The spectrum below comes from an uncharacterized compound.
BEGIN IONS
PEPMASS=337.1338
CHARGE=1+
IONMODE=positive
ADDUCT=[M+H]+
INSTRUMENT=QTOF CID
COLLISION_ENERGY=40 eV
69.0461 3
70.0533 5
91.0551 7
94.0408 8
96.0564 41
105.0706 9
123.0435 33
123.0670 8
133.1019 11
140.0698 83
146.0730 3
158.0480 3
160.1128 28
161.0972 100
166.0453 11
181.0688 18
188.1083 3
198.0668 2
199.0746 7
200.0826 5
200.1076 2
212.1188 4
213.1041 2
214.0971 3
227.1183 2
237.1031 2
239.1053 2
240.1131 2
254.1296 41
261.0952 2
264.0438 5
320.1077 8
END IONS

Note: [M+H]+ assumed; M = 337.1338 - 1.0073 = 336.1265 Da.
Candidates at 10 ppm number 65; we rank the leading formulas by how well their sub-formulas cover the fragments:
C13H14F2N8O +2.0 ppm, 100%
C15H20N4O3S +2.7 ppm, 100%
C9H21N8O2PS +5.8 ppm, 100%
C10H15F3N8O2 -1.4 ppm, 99%
C17H18F2N2O3 -6.0 ppm, 99%
C15H20N4O3S or C13H14F2N8O? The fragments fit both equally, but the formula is C15H20N4O3S (+2.7 ppm, RDBE 8).
Key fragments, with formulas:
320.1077 C15H18N3O3S+, loss of ammonia (H3N)
181.0688 C10H13OS+, loss of C5H8N4O2
133.1019 C10H13+, loss of C5H8N4O3S
96.0564 C4H6N3+, loss of C11H15NO3S
94.0408 C4H4N3+, loss of C11H17NO3S
Fragment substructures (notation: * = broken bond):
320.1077 *C(=O)c1nn(C)cc1NS(=O)(=O)c1ccc(C(C)(C)C)cc1
133.1019 *c1ccc(C(C)(C)C)cc1
96.0564 *Nc1cn(C)nc1*
94.0408 *Nc1cn(C)nc1*
This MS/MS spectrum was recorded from Cn1cc(NS(=O)(=O)c2ccc(C(C)(C)C)cc2)c(C(N)=O)n1, which has the formula C15H20N4O3S.
